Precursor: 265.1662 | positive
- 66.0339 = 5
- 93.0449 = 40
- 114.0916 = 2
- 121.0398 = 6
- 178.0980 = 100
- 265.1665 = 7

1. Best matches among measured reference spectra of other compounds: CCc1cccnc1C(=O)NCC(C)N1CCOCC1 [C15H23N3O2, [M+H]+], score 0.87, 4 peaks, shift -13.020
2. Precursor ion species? [M+H]+
3. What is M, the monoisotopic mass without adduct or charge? 264.1586
4. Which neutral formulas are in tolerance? C13H20N4O2 (+1.1 ppm), C8H21ClN8 (+4.4 ppm), C12H24O6 (+6.2 ppm); 7 CHNOPSFCl formulas within 10 ppm
5. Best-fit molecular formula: C13H20N4O2
6. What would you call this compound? N,5-dimethyl-N-[2-(morpholin-4-yl)ethyl]pyrazine-2-carboxamide
7. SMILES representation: c1nc(C)cnc1C(=O)N(C)CCN1CCOCC1
8. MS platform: Bruker timsTOF Pro 2
9. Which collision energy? stepped 20/40/60 eV
10. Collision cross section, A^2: 162.1
